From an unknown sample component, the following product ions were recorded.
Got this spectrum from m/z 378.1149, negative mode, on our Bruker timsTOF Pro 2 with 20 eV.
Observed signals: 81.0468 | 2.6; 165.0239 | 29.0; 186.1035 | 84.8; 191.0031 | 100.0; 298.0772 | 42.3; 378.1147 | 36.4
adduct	[M-H]-
formula	C18H17N7OS
smiles	c1(CN(Cc2cc[nH]n2)C(=O)Nc2c[nH]nc2-c2nccs2)ccccc1
